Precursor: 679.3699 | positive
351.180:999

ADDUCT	[2M+Na]+
FORMULA	C18H24N4O2
FRAGMENTS	351.180 C18H24N4NaO2+
RDBE	9
INSTRUMENT	Bruker timsTOF Pro 2
COLLISION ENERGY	40 eV
CCS	265.2
